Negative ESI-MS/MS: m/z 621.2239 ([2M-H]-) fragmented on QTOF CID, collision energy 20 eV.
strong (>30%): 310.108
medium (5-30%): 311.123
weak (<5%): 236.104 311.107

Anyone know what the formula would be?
C18H17NO4
Unsaturation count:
11
Resolved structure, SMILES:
O=C(O)C1CCOC1c1cncc(-c2cccc3c2OCC3)c1
Structure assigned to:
rac-(2R,3R)-2-[5-(2,3-dihydro-1-benzofuran-7-yl)pyridin-3-yl]oxolane-3-carboxylic acid
